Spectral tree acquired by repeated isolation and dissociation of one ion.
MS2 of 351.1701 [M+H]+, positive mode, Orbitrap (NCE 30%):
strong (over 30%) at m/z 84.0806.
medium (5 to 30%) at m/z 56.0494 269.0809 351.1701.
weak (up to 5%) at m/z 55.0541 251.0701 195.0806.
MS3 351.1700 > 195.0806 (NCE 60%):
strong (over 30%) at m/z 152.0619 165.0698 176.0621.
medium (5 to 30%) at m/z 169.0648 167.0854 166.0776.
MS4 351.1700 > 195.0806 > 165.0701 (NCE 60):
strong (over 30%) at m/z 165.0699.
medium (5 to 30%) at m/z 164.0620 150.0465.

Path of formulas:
C21H23N2O3+ -(C7H12N2O2)-> C14H11O+ -(CH2O)-> C13H9+
Formula	C21H22N2O3
Smiles	c1(OC)ccccc1-c1cccc2cc(C(=O)NC3CCNCC3)oc12
Name	7-(2-methoxyphenyl)-N-(piperidin-4-yl)-1-benzofuran-2-carboxamide
